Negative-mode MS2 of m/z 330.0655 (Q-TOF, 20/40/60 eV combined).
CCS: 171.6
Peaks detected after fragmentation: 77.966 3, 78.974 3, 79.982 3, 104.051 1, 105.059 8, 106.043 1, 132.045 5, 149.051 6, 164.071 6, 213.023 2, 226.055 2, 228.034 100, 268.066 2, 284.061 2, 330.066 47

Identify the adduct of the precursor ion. [M-H]-
State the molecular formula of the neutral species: C13H17NO7S
Identify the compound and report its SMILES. COC(=O)c1cccc(S(=O)(=O)NCC(C)(O)C(=O)O)c1C
